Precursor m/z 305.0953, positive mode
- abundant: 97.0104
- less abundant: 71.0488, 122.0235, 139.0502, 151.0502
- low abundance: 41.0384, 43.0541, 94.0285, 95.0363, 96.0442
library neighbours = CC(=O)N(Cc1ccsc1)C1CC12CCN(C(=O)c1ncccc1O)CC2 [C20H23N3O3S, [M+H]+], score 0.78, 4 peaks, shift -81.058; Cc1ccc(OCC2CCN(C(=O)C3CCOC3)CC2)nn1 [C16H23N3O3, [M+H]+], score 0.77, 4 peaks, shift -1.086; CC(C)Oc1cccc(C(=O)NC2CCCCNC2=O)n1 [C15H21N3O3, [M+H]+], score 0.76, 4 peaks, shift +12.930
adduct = [M+H]+
formula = C15H16N2O3S
fragments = 151.0502 C7H7N2O2+; 97.0104 C5H5S+; 71.0488 C4H7O+
smiles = O=C(NCc1cccs1)c1ccnc(OC2CCOC2)c1
instrument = Orbitrap ID-X
collision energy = NCE 60
